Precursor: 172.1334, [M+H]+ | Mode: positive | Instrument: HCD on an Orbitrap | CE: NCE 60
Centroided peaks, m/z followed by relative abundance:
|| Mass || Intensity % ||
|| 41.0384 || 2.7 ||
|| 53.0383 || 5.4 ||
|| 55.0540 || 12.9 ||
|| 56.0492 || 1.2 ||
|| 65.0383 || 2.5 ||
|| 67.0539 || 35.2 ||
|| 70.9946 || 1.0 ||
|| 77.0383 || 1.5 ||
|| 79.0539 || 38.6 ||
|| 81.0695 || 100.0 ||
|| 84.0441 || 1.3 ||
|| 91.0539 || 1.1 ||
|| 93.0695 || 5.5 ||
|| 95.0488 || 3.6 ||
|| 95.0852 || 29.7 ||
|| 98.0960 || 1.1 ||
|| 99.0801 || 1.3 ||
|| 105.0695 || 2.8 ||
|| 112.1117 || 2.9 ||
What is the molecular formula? C9H17NO2. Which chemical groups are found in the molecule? carboxylic acid, secondary amine. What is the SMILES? CNC1(CC(=O)O)CCCCC1.
